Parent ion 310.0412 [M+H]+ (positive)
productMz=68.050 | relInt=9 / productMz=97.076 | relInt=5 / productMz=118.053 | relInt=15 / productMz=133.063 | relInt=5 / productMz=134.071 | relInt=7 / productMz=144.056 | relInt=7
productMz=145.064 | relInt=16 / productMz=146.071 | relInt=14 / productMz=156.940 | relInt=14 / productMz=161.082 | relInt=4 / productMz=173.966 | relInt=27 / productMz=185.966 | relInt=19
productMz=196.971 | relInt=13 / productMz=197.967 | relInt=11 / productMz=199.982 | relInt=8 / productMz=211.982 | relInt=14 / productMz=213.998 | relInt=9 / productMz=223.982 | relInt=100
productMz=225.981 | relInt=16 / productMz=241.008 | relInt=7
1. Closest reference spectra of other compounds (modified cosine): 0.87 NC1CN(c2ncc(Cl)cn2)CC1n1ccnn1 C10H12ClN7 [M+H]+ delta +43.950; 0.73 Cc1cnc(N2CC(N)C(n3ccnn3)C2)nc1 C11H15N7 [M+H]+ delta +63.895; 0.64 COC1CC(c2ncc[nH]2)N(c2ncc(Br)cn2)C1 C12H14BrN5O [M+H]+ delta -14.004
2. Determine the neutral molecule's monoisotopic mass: 309.0338
3. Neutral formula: C10H12BrN7
4. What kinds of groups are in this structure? primary amine; pyrrolidine; pyrimidine; aryl bromide
5. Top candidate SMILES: NC1CN(c2ncc(Br)cn2)CC1n1ccnn1
6. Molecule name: (3R,4S)-1-(5-bromopyrimidin-2-yl)-4-(1H-1,2,3-triazol-1-yl)pyrrolidin-3-amine
7. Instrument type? Bruker timsTOF Pro 2
8. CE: 40 eV
9. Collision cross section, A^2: 163.3
